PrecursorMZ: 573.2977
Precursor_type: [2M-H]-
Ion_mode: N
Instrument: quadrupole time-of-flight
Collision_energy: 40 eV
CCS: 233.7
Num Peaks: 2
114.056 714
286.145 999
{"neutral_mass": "287.1521", "formula": "C17H21NO3", "smiles": "O=C(O)C1CCN(C(=O)Cc2ccc3c(c2)CCCC3)C1"}
